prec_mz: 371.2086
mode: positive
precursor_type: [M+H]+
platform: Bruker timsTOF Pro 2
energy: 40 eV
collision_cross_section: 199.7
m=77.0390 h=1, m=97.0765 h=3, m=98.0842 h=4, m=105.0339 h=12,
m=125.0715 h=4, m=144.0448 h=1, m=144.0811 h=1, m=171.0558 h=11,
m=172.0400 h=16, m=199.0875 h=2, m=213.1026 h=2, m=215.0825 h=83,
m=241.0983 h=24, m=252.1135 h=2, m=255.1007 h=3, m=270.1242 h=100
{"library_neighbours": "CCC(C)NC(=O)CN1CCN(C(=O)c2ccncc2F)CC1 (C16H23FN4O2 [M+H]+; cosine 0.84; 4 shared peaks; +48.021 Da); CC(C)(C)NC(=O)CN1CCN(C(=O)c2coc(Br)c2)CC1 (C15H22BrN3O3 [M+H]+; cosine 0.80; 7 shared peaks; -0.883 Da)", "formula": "C20H26N4O3", "fragments": "270.1242 C15H16N3O2+, 241.0983 C14H13N2O2+, 215.0825 C12H11N2O2+", "rdbe": "10", "smiles": "CCN(CC)C(=O)CN1CCN(C(=O)c2cc(-c3ccccc3)on2)CC1"}
